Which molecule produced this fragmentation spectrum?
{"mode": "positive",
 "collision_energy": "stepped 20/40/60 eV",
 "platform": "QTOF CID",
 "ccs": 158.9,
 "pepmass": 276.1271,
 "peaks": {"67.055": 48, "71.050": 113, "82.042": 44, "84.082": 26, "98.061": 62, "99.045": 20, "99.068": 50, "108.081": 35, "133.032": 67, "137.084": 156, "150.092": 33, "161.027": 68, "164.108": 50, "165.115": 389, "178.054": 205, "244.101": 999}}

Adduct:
[M+H]+
Main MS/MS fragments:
244.101 C11H18NO3S+, 178.054 C6H12NO3S+, 165.115 C10H15NO+, 161.027 C6H9O3S+, 137.084 C8H11NO+, 133.032 C5H9O2S+, 98.061 C5H8NO+, 71.050 C4H7O+
What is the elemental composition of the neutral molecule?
C12H21NO4S
Index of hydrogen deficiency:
3
List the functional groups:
amide, methoxy
Compound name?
1-methanesulfonyl-N-(2-methoxycyclopentyl)cyclobutane-1-carboxamide
Assigned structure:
COC1CCCC1NC(=O)C1(S(C)(=O)=O)CCC1
